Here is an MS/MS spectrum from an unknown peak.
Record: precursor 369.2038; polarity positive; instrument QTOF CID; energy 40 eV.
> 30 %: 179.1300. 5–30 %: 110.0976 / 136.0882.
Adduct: [M+H]+
Formula: C19H24N6O2
Smiles: COc1cc(-c2noc(CN3CCCC(Cn4cncn4)C3)n2)ccc1C
